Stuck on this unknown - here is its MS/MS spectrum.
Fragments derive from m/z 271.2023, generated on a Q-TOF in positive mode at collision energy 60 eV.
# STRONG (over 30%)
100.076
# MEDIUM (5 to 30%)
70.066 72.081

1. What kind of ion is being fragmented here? [M+H]+
2. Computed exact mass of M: 270.1943
3. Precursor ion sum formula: C14H27N2O3+
4. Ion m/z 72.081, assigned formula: C4H10N+
5. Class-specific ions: 100.076 = methylene-morpholinium, 70.066 = pyrrolinium (proline/pyrrolidine immonium)
6. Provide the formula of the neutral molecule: C14H26N2O3
7. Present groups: amide; alcohol; tertiary amine; morpholine; pyrrolidine
8. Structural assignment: CCCC1(CO)CCN(C(=O)CN2CCOCC2)C1
